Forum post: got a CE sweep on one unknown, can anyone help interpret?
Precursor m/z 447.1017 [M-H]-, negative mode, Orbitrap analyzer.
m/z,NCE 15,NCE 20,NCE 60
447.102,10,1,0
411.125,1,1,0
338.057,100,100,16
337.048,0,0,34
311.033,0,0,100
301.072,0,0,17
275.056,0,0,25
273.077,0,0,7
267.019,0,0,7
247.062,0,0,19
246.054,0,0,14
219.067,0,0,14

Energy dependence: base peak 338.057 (C17H11ClN4O2-) at low CE -> 311.033 (C15H8ClN4O2-) at high CE.
Determine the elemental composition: C24H18ClFN4O2. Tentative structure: C=CC(=O)Nc1ccc2ncnc(Nc3ccc(OCc4cccc(F)c4)c(Cl)c3)c2c1. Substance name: Allitinib.
